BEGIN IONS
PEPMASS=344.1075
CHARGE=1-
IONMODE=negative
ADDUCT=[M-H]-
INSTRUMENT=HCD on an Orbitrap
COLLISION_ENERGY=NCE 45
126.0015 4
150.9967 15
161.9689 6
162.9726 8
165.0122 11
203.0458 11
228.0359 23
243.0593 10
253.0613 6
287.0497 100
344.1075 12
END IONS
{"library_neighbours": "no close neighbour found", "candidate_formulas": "C17H19N3O3S (+0.2 ppm), C15H21F2N3S2 (+0.8 ppm), C11H25Cl2N5OS (-2.6 ppm); 36 CHNOPSFCl formulas within 5 ppm", "formula": "C17H19N3O3S", "groups": "ester; amide; methoxy; tertiary amine; benzene ring; thiazole", "name": "METHYL 4-({5-ETHYL-4H,5H,6H,7H-[1,3]THIAZOLO[5,4-C]PYRIDIN-2-YL}CARBAMOYL)BENZOATE", "smiles": "CCN1CCc2nc(NC(=O)c3ccc(C(=O)OC)cc3)sc2C1"}
